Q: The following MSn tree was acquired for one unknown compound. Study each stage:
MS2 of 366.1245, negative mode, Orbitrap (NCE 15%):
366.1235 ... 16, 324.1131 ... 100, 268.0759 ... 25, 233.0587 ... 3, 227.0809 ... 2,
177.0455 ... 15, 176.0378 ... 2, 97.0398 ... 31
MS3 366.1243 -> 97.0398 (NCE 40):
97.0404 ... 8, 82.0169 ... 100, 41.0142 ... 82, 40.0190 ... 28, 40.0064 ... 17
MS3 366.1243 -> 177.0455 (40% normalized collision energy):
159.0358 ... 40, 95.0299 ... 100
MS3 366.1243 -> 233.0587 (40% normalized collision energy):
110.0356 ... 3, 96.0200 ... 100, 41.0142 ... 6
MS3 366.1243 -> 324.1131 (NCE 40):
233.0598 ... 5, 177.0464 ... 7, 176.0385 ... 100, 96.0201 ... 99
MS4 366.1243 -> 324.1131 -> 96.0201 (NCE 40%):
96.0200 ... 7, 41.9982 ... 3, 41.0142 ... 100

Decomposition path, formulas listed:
C20H17FN3O3- -(C16H12FNO2)-> C4H5N2O-
C20H17FN3O3- -(C8H12FNO3)-> C12H5N2-
C20H17FN3O3- -(C6H10FO2)-> C14H7N3O-
C20H17FN3O3- -(C2H2O)-> C18H15FN3O2-
Adduct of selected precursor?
[M-H]-
What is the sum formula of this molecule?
C20H18FN3O3
Suggested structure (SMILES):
c1(NC(=O)C(Cc2ccccc2)NC(=O)c2cccc(F)c2)cc(C)on1
